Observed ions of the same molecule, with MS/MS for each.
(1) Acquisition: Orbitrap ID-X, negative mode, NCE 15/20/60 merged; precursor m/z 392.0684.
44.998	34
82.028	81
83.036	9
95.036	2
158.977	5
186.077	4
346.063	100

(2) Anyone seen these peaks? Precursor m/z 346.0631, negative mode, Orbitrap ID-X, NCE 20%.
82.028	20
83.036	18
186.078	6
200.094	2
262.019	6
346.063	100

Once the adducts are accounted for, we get 347.0702 from 392.0684 as [M+HCOO]-; 347.0704 from 346.0631 as [M-H]-.
1. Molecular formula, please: C16H15Cl2N5
2. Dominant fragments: from the [M+HCOO]- precursor, 346.063 C16H14Cl2N5-, 83.036 C2H3N4-, 82.028 C2H2N4-
3. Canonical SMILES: Clc1cccc(Cl)c1CNc1ccc(CNc2ncn[nH]2)cc1
